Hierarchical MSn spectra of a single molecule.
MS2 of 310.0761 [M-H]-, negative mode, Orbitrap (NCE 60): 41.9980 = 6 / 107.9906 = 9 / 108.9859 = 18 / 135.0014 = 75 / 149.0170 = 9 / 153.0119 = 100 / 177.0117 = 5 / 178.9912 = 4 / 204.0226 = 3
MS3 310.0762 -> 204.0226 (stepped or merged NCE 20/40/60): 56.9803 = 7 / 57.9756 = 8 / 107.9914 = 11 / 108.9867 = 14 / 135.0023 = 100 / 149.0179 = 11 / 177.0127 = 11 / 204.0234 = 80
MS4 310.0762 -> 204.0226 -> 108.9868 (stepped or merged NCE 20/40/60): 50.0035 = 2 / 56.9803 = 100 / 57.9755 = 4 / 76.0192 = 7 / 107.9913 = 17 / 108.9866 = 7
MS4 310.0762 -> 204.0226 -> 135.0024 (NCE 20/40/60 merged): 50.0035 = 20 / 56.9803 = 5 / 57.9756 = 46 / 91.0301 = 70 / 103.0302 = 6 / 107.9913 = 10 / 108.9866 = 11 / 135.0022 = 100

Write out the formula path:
C15H12N5OS- -(C6H6N2)-> C9H6N3OS- -(C3H3NO)-> C6H3N2S-
formula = C15H13N5OS
smiles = O=C(NC1CN(c2ccccn2)C1)c1ccc2nsnc2c1
